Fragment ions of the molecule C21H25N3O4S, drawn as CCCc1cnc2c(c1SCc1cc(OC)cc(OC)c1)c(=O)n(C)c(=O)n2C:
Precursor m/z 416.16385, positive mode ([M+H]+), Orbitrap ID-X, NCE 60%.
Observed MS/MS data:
> 30 %:
151.07521 [C9H11O2+], 264.07993 [C12H14N3O2S+]
5–30 %:
91.05412 [C7H7+], 95.04905 [C6H7O+], 121.06469 [C8H9O+], 207.05865, 237.05667, 250.06441 [C11H12N3O2S+]
≤ 5 %:
105.04462, 108.05684 [C7H8O+], 205.08456 [C10H11N3O2+], 232.10806 [C12H14N3O2+]
